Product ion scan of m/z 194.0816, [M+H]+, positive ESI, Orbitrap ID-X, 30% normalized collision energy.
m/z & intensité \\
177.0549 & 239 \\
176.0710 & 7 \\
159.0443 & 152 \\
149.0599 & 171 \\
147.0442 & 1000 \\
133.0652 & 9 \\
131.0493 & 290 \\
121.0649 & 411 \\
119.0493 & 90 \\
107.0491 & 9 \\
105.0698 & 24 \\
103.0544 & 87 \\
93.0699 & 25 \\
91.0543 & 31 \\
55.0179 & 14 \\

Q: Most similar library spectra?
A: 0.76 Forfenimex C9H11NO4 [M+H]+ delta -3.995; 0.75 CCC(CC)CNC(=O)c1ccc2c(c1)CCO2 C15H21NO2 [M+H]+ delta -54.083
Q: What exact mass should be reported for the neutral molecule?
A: 193.0739
Q: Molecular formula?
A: C10H11NO3
Q: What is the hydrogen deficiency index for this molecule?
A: 6
Q: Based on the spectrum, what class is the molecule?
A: Carboxylic acids and derivatives
Q: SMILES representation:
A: NC1(C(=O)O)CCOc2ccccc21
